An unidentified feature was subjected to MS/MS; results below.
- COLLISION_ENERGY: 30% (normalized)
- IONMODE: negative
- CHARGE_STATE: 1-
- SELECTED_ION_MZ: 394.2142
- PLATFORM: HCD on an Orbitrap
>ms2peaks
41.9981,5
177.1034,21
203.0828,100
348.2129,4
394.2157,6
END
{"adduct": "[M-H]-", "precursor_ion": "C23H28N3O3-", "formula": "C23H29N3O3", "rdbe": "11", "smiles": "CC(NC(=O)C(c1ccccc1)N1CCC(O)CC1)C(=O)NCc1ccccc1"}
